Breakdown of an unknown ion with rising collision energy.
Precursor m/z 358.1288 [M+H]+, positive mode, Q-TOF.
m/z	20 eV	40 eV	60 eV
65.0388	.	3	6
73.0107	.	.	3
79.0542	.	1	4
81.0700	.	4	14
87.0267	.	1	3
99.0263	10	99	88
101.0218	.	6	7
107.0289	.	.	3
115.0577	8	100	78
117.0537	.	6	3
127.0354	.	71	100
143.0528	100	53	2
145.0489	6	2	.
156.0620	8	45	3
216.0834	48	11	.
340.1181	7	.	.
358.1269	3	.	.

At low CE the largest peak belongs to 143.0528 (C7H11OS+); by high CE, 127.0354 (C7H5F2+) is largest.
{"fragments": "216.0834 C10H12F2NO2+, 156.0620 C8H8F2N+, 143.0528 C7H11OS+, 127.0354 C7H5F2+, 115.0577 C6H11S+, 99.0263 C5H7S+, 81.0700 C6H9+", "formula": "C17H21F2NO3S", "smiles": "O=C(O)CCN(Cc1cccc(F)c1F)C(=O)CC1CCSCC1"}
